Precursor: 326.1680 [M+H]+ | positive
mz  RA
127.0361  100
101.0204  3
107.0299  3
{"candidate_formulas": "C16H21F2N3O2 (+1.7 ppm), C10H23N5O7 (+3.0 ppm), C9H18F3N9O (+6.4 ppm), C18H28ClNS (-7.3 ppm), C14H20F5N3 (+9.2 ppm); 30 CHNOPSFCl formulas within 10 ppm", "formula": "C16H21F2N3O2", "fragments": "127.0361 C7H5F2+", "smiles": "CN(CC(=O)N1CCCC(C(N)=O)C1)Cc1ccc(F)cc1F", "name": "1-(2-{[(2,4-difluorophenyl)methyl](methyl)amino}acetyl)piperidine-3-carboxamide", "instrument": "Bruker timsTOF Pro 2", "collision_energy": "60 eV", "ccs": "172.9"}
